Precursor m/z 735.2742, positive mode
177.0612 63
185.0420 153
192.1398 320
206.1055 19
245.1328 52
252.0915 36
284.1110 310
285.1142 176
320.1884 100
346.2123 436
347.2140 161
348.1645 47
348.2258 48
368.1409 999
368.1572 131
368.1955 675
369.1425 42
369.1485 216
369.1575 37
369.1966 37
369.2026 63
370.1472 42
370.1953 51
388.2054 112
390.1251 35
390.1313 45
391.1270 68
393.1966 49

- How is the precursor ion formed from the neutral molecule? [2M+H]+
- Deduce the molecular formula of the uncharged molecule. C17H19F2N3O4
- Give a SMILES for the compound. C1(OC)CC(c2nnc(C)o2)N(C(=O)c2c(F)ccc(OCC)c2F)C1
- Name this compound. 2-[(2R,4S)-1-(3-ethoxy-2,6-difluorobenzoyl)-4-methoxypyrrolidin-2-yl]-5-methyl-1,3,4-oxadiazole
- Instrument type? Bruker timsTOF Pro 2
- Collision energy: 40 eV
- CCS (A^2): 255.9
